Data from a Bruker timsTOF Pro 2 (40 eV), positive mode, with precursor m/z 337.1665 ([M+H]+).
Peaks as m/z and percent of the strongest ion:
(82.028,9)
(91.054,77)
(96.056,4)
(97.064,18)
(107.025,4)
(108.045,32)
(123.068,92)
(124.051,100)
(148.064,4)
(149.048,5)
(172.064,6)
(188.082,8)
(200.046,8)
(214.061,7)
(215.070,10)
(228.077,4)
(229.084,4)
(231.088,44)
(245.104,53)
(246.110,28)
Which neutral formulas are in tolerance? C13H25ClF4N2O (+0.2 ppm), C19H20N4O2 (+1.8 ppm), C15H28O6S (-4.3 ppm), C10H23F3N4O5 (-8.4 ppm); 44 CHNOPSFCl formulas within 10 ppm
State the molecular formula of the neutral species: C19H20N4O2
Formula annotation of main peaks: 245.104 C12H13N4O2+, 231.088 C11H11N4O2+, 124.051 C5H6N3O+, 123.068 C5H7N4+, 91.054 C7H7+
Peaks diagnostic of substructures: 91.054 = benzyl/tropylium
Unsaturation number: 12
Resolved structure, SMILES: COc1ccc(N(Cc2ccccc2)C(=O)c2cnn(C)c2N)cc1
